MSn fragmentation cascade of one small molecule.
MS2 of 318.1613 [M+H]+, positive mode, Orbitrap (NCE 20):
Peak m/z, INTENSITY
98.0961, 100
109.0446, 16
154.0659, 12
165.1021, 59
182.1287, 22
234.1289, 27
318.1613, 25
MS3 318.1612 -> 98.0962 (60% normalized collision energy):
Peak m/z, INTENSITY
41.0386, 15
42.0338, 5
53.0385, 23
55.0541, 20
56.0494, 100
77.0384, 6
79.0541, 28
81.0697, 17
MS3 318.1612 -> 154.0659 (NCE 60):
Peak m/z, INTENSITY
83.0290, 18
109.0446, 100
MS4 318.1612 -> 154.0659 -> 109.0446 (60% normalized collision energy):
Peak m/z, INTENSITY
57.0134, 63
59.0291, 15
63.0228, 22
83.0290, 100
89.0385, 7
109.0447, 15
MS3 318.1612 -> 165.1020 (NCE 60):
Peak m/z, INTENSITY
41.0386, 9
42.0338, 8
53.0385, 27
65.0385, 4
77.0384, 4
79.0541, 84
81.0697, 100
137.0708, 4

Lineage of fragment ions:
C17H21FN3O2+ -(C11H9FN2O2)-> C6H12N+
C17H21FN3O2+ -(C9H12N2O)-> C8H9FNO+ -(CH3NO)-> C7H6F+
C17H21FN3O2+ -(C8H8FNO)-> C9H13N2O+
1. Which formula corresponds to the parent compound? C17H20FN3O2
2. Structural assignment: Cc1noc(C2(NC(=O)Cc3ccc(F)cc3)CCCCC2)n1
3. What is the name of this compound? 2-(4-fluorophenyl)-N-[1-(3-methyl-1,2,4-oxadiazol-5-yl)cyclohexyl]acetamide
